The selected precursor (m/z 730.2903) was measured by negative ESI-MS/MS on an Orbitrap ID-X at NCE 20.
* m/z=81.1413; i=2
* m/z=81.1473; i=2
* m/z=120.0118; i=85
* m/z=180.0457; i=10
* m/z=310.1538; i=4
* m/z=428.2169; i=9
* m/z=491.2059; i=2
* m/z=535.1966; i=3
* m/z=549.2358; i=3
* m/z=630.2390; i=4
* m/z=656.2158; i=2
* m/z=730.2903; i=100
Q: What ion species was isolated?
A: [M-H]-
Q: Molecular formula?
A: C35H46FN5O9S
Q: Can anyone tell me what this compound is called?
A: Danoprevir
Q: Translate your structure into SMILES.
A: CC(C)(C)OC(=O)NC1CCCCCC=CC2CC2(C(=O)NS(=O)(=O)C2CC2)NC(=O)C2CC(OC(=O)N3Cc4cccc(F)c4C3)CN2C1=O
